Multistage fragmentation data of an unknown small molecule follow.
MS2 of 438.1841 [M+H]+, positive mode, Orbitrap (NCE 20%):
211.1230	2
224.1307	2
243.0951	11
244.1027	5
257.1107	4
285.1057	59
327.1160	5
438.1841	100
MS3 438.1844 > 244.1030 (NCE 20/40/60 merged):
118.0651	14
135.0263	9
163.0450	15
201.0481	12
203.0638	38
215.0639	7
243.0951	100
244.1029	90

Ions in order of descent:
C24H28N3O3S+ -(C10H12NO3)-> C14H16N2S+
- Molecular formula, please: C24H27N3O3S
- Propose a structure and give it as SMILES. COc1ccc(OC)c(NC(=O)CSC2=NC3(CCCC3)N=C2c2ccc(C)cc2)c1
